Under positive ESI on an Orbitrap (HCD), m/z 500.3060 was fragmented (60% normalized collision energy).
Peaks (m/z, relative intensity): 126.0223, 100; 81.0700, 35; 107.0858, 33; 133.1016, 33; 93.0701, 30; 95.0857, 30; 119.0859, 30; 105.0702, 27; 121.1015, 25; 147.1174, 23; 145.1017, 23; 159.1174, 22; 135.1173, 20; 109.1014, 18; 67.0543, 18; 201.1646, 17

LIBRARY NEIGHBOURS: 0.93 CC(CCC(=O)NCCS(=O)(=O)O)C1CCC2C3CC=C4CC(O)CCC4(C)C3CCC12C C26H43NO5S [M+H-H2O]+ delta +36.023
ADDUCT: [M+H]+
NEUTRAL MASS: 499.2968
FORMULA: C26H45NO6S
CLASS: Bile acids, alcohols and derivatives
NP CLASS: Terpenoids; Steroids; Cholane steroids
SMILES: CC(CCC(=O)NCCS(=O)(=O)O)C1CCC2C3C(O)CC4CC(O)CCC4(C)C3CCC12C
